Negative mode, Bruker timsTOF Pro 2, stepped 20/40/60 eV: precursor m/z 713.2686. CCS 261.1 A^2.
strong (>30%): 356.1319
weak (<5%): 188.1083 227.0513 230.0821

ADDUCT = [2M-H]-
FORMULA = C20H20FNO4
SMILES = O=C(O)C1CCN(C(=O)c2ccccc2OCc2ccc(F)cc2)CC1
NAME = 1-{2-[(4-fluorophenyl)methoxy]benzoyl}piperidine-4-carboxylic acid
